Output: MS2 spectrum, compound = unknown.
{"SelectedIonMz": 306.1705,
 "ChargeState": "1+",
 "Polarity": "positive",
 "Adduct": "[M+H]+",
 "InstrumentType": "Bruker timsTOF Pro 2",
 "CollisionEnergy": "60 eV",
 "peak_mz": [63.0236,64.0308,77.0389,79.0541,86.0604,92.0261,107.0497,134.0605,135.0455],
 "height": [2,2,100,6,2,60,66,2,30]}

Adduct [M+H]+ -> M = 306.1705 - 1.0073 = 305.1632 Da
Accurate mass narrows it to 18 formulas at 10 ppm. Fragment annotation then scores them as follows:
C10H23N7O2S -0.6 ppm, 99%
C17H23NO4 +1.7 ppm, 100%
C18H19N5 -2.7 ppm, 89%
C15H20FN5O -6.4 ppm, 89%
C10H20FN7O3 +6.7 ppm, 99%
The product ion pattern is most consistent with C17H23NO4 (mass error +1.7 ppm, RDBE 7).
Can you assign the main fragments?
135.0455 C8H7O2+, loss of C9H17NO2; methylenedioxybenzyl or methoxybenzoyl
107.0497 C7H7O+, loss of C10H17NO3
92.0261 C6H4O+, loss of C11H20NO3
79.0541 C6H7+, loss of C11H17NO4
77.0389 C6H5+, loss of C11H19NO4; phenyl
Parts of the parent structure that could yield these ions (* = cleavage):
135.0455 *C(=O)c1cccc(OC)c1
107.0497 *c1cccc(OC)c1
92.0261 *Oc1cccc(*)c1
79.0541 *c1cccc(*)c1
Verdict: COc1cccc(C(=O)N2CCOCC2C2CCCC2O)c1 (formula C17H23NO4).
